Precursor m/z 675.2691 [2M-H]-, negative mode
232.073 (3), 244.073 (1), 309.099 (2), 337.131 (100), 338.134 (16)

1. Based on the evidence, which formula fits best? C18H18N4O3
2. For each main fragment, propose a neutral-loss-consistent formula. 337.131 C18H17N4O3-
3. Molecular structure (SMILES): CCn1c(=O)[nH]c2cc(C(=O)NCCc3ccncc3)ccc2c1=O
4. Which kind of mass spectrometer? Bruker timsTOF Pro 2
5. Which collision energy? stepped 20/40/60 eV
6. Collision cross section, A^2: 264.0
